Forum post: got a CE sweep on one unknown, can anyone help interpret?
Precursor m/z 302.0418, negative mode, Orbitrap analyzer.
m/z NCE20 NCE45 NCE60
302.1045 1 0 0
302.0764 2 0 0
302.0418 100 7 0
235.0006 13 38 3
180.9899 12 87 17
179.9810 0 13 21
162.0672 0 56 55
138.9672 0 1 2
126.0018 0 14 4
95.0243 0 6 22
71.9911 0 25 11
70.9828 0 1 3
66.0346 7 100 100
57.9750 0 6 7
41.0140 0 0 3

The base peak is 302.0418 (C14H12N3OS2-) when the collision energy is low and 66.0346 (C4H4N-) when it is high.
ADDUCT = [M-H]-
FRAGMENTS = 235.0006 C10H7N2OS2-; 180.9899 C7H5N2S2-; 179.9810 C7H4N2S2-; 126.0018 C5H4NOS-; 66.0346 C4H4N-
FORMULA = C14H13N3OS2
SMILES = O=C(CCn1cccc1)Nc1nc(-c2cccs2)cs1
